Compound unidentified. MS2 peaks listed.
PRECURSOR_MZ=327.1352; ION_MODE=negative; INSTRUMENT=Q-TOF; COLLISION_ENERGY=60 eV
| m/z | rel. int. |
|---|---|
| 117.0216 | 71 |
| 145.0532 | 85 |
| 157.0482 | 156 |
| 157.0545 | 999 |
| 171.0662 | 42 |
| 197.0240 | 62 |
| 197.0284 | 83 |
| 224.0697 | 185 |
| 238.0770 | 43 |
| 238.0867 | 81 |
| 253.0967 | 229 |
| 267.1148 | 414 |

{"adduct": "[M-H]-", "neutral_mass": "328.1423", "precursor_ion": "C18H19N2O4-", "fragments": "267.1148 C16H15N2O2-, 253.0967 C15H13N2O2-, 157.0545 C10H7NO-", "formula": "C18H20N2O4", "rdbe": "10", "groups": "carboxylic acid, amide, methoxy, benzene ring, pyridine, piperidine", "smiles": "C(=O)(O)C1CCN(C(=O)c2cc3cc(OC)ccc3nc2C)CC1"}
